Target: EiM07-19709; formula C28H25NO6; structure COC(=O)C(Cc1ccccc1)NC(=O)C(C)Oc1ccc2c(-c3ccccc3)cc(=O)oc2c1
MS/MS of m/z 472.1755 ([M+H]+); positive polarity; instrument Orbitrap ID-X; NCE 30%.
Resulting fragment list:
Major: 120.0806 [C8H10N+]; 265.0856 [C17H13O3+]; 146.0963 [C10H12N+]
Moderate: 206.1174 [C12H16NO2+]; 412.1542 [C26H22NO4+]; 239.0701 [C15H11O3+]; 180.1018 [C10H14NO2+]
Minor: 174.0913 [C11H12NO+]
